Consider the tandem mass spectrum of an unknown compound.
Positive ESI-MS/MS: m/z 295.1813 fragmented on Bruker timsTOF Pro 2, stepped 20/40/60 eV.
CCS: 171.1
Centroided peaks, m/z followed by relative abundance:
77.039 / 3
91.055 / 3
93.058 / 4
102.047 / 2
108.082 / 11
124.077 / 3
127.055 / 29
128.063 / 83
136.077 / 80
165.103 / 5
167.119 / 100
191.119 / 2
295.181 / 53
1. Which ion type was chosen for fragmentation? [M+H]+
2. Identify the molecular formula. C19H22N2O
3. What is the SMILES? C#CCC(NCc1ncc(C)c(OC)c1C)c1ccccc1
4. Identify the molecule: [(4-methoxy-3,5-dimethylpyridin-2-yl)methyl](1-phenylbut-3-yn-1-yl)amine
